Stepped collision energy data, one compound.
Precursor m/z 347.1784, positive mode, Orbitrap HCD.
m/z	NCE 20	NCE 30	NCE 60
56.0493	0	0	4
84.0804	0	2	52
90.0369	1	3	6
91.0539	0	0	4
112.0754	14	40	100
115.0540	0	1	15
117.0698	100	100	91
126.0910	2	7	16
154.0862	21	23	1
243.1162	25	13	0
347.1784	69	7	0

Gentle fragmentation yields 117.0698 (C9H9+) as the main ion, while stronger fragmentation makes 112.0754 (C6H10NO+) the main ion.
Question: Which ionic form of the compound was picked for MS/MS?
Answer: [M+H]+
Question: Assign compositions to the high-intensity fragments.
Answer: 243.1162 C11H19N2O2S+, 154.0862 C8H12NO2+, 126.0910 C7H12NO+, 117.0698 C9H9+, 115.0540 C9H7+, 112.0754 C6H10NO+, 84.0804 C5H10N+
Question: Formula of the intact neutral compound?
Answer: C19H26N2O2S
Question: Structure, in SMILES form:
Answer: CC(=O)N1CCC(C(=O)N2CCSC(c3ccccc3)CC2)CC1
